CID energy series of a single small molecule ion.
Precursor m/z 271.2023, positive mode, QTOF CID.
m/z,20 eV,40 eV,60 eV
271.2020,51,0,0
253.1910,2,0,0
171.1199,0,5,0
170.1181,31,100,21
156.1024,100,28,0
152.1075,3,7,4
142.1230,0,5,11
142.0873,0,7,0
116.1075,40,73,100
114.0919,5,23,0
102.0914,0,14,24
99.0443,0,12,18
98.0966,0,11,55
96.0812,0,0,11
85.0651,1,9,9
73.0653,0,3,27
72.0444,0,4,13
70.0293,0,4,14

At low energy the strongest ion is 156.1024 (C8H14NO2+), but at high energy 116.1075 (C6H14NO+) outgrows it.
Question: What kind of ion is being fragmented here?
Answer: [M+H]+
Question: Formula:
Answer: C14H26N2O3
Question: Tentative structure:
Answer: C(CC(=O)N1CCOC(C)(C)C1)NC(=O)C(C)(C)C
Question: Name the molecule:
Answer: N-[3-(2,2-dimethylmorpholin-4-yl)-3-oxopropyl]-2,2-dimethylpropanamide
